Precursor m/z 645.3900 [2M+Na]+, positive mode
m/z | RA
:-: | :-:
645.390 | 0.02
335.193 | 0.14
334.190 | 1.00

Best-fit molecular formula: C19H25N3O. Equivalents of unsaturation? 9. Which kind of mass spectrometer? Bruker timsTOF Pro 2. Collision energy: stepped 20/40/60 eV. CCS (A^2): 268.1.
